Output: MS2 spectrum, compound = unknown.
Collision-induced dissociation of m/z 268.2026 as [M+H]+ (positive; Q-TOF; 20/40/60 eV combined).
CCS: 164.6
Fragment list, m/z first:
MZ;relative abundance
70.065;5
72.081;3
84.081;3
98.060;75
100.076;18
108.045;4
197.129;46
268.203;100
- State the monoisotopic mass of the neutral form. 267.1947
- Formula, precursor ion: C14H26N3O2+
- Neutral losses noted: C4H9N (pyrrolidine) to 197.129
- Proposed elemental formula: C14H25N3O2
- SMILES: CC(CNC(=O)C1CCC(=O)N1C)CN1CCCC1
